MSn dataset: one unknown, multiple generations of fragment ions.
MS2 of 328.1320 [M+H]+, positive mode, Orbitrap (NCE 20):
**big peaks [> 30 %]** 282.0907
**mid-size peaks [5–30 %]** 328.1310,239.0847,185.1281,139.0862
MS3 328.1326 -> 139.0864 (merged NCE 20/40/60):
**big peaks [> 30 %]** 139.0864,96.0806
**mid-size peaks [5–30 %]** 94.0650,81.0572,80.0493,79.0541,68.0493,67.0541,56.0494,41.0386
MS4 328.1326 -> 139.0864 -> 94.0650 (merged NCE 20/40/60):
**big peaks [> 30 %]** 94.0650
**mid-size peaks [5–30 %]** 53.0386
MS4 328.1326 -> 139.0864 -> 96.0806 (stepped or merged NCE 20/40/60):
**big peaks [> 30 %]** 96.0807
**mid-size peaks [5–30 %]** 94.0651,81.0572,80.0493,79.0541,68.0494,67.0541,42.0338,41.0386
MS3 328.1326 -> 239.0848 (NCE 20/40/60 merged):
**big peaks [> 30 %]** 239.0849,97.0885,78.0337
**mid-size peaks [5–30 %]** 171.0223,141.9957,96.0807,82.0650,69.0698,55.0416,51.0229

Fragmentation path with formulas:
C14H22N3O4S+ -(C7H11NO3S)-> C7H11N2O+ -(CH3NO)-> C6H8N+
C14H22N3O4S+ -(C7H11NO3S)-> C7H11N2O+ -(CHNO)-> C6H10N+
C14H22N3O4S+ -(C3H7NO2)-> C11H15N2O2S+
What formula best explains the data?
C14H21N3O4S
SMILES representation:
CCOC(=O)NCC1CCN(S(=O)(=O)c2cccnc2)CC1
